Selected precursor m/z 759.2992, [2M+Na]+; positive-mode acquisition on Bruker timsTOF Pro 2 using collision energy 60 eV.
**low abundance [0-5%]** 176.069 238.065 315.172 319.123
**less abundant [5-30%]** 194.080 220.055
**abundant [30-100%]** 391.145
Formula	C18H22F2N2O4
Fragments	194.080 C8H13NNaO3+
Smiles	CC(=O)N1CCC(C(=O)N(CCC(=O)O)Cc2cccc(F)c2F)CC1
